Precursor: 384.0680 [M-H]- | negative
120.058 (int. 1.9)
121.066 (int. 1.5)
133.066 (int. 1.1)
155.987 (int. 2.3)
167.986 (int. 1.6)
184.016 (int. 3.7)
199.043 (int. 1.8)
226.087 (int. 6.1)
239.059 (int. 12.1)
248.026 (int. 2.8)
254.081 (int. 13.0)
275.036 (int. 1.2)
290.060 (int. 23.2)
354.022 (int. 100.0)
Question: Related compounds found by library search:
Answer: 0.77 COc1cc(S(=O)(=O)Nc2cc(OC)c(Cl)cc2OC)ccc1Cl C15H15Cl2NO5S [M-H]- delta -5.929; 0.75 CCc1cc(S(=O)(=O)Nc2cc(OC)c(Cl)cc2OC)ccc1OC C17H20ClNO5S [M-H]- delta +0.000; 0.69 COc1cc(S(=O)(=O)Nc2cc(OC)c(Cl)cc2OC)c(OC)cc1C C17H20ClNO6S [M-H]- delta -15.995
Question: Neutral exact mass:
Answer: 385.0751
Question: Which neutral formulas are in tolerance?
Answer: C17H20ClNO5S (+0.5 ppm), C15H13F6NO4 (+1.0 ppm), C10H11F4N7O5 (-1.3 ppm), C13H21ClF5NS2 (+7.4 ppm), C10H12ClF4N9O (-9.5 ppm); 167 CHNOPSFCl formulas within 10 ppm
Question: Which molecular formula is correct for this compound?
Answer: C17H20ClNO5S
Question: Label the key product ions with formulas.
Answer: 354.022 C15H13ClNO5S-, 184.016 C8H7ClNO2-
Question: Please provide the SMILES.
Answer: c1(NS(=O)(=O)c2ccc(OC)c(C)c2C)cc(OC)c(Cl)cc1OC
Question: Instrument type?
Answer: Bruker timsTOF Pro 2
Question: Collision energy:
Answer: 40 eV
Question: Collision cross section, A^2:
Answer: 188.0
